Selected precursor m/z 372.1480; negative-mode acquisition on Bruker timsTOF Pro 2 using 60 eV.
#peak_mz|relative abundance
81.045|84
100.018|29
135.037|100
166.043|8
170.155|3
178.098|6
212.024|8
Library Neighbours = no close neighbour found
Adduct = [M+HCOO]-
Neutral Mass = 327.1495
Candidate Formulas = C17H18FN5O (+0.8 ppm), C14H27F2NOS2 (-1.3 ppm), C15H23FN3O2P (-4.3 ppm), C14H24F3NO2S (+5.5 ppm), C12H25NO9 (-9.6 ppm); 36 CHNOPSFCl formulas within 10 ppm
Formula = C17H18FN5O
Smiles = C1CC(NC(=O)c2cnn(C)c2)CCN1c1ccc(C#N)cc1F
